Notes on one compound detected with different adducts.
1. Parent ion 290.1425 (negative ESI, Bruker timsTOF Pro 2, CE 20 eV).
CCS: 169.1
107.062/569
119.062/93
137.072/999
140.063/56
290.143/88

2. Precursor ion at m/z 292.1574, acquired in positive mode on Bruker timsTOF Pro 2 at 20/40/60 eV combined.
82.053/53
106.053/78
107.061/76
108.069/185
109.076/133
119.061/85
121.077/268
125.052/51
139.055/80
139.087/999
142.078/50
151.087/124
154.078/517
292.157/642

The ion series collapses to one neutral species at 291.1498 from 290.1425 as [M-H]-, 291.1501 from 292.1574 as [M+H]+.
Q: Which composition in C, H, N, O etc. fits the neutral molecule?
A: C14H18FN5O
Q: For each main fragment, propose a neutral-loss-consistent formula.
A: from the [M-H]- precursor, 140.063 C6H7FN3-; 137.072 C7H9N2O-; 119.062 C7H7N2-; 107.062 C6H7N2-
Q: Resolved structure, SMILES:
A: CCc1ncnc(NCC2CCOC2c2ncc[nH]2)c1F
Q: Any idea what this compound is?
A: 6-ethyl-5-fluoro-N-{[(2R,3S)-2-(1H-imidazol-2-yl)oxolan-3-yl]methyl}pyrimidin-4-amine
